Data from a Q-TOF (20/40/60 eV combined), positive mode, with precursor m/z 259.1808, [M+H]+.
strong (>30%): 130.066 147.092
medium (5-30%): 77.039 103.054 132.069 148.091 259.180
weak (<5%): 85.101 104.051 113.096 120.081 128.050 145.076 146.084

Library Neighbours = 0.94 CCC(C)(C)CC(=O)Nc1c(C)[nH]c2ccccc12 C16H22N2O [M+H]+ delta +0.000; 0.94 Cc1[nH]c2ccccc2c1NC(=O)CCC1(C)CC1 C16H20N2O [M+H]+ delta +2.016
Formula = C16H22N2O
Fragments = 147.092 C9H11N2+, 132.069 C8H8N2+, 130.066 C9H8N+
Smiles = CCC(CC)CC(=O)Nc1c(C)[nH]c2ccccc12
